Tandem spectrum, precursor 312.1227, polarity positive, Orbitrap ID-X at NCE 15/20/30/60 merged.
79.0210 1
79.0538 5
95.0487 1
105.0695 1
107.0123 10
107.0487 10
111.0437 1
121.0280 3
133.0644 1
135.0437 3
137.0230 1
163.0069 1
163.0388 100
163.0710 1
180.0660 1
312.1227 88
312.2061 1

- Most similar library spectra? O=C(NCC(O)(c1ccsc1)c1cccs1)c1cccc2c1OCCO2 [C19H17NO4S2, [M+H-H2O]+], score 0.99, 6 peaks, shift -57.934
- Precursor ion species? [M+H-H2O]+
- Molecule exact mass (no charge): 329.1263
- Formulas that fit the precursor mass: C18H19NO5 (-1.0 ppm), C9H21FN5O5P (-1.4 ppm), C11H22ClF2N5S (+2.2 ppm), C11H19N7O3S (-3.1 ppm); 24 CHNOPSFCl formulas within 5 ppm
- Which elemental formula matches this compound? C18H19NO5
- Precursor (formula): C18H18NO4+
- Which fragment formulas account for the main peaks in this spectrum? 163.0388 C9H7O3+, 121.0280 C7H5O2+, 107.0487 C7H7O+, 107.0123 C6H3O2+, 79.0538 C6H7+
- Neutral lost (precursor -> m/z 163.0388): C9H11NO
- RDB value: 10
- Can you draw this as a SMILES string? O=C(NCC1(O)CCCc2occc21)c1cccc2c1OCCO2
